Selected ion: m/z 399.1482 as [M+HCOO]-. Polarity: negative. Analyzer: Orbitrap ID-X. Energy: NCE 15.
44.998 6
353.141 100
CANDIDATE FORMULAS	C21H23ClN2O (+0.3 ppm), C14H22F4N4S (-0.4 ppm), C20H23N2O2P (+0.8 ppm), C10H21F2N8O2P (+1.9 ppm), C13H21F3N4O4 (-4.2 ppm); 36 CHNOPSFCl formulas within 5 ppm
FORMULA	C21H23ClN2O
NEUTRAL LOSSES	CH2O2 (formic acid from the adduct) to 353.141
RDBE	11
SMILES	CC(C)CC(=O)NCC(c1ccccc1Cl)c1c[nH]c2ccccc12
